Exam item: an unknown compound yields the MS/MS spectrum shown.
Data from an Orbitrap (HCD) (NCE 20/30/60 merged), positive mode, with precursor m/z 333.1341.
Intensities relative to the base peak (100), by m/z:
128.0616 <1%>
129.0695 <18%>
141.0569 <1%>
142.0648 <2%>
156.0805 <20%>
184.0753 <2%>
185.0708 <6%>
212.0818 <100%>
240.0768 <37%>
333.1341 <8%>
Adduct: [M+H]+
Ion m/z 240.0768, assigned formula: C13H10N3O2+
Neutral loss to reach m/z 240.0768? C6H7N
Q: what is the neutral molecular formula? C19H16N4O2
How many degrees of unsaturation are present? 14
Functional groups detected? amide; benzene ring; pyridine; pyrazole
Substance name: 2-{8-METHYL-3-OXO-2H,3H,5H-PYRAZOLO[4,3-C]QUINOLIN-2-YL}-N-PHENYLACETAMIDE
Propose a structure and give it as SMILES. Cc1ccc2ncc3c(=O)n(CC(=O)Nc4ccccc4)[nH]c3c2c1
